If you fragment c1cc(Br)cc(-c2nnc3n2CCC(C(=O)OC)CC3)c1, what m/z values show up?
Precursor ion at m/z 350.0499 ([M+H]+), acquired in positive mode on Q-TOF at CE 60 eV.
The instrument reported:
BEGIN PEAKS
(92.050, 8)
(103.042, 4)
(104.049, 4)
(118.053, 6)
(145.065, 4)
(154.950, 11)
(181.961, 100)
(183.080, 6)
(196.087, 22)
(210.103, 12)
(223.983, 5)
(235.982, 11)
(249.997, 12)
(261.998, 9)
(273.998, 24)
(290.028, 18)
END PEAKS
